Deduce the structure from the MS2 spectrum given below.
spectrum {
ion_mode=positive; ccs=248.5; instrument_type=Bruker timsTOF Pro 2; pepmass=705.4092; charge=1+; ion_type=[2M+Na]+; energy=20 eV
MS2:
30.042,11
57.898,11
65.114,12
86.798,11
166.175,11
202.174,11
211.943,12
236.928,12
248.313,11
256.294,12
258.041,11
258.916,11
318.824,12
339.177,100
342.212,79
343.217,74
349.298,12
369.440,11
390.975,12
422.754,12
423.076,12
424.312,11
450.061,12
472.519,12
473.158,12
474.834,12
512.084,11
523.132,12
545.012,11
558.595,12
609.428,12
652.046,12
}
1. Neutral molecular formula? C20H27N3O2
2. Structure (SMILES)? CN(C)C(=O)c1ccc(CN2CCC(c3ccccc3)C(CO)C2)[nH]1
